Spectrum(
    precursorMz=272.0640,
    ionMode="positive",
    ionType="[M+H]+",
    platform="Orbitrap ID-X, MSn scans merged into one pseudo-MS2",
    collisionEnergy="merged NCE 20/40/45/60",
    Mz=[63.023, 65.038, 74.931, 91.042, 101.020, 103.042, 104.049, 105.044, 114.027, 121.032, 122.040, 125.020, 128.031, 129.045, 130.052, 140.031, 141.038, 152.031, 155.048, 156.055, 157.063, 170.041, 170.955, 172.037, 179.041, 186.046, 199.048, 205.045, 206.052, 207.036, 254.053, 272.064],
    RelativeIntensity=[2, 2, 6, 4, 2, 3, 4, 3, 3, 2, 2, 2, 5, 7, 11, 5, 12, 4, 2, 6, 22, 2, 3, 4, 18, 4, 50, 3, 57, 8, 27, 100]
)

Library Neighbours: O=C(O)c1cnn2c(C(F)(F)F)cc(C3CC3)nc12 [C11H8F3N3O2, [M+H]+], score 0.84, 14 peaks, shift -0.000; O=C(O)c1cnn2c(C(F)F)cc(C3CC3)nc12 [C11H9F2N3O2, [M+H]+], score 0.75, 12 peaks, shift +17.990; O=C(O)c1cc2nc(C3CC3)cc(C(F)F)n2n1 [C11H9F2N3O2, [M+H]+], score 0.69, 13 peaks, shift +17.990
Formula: C11H8F3N3O2
Fragments: 254.053 C11H7F3N3O+, 206.052 C10H6F2N3+, 157.063 C9H7N3+
Groups: carboxylic acid; pyrazole; pyrimidine; trifluoromethyl
Smiles: O=C(O)c1cc2nc(C3CC3)cc(C(F)(F)F)n2n1
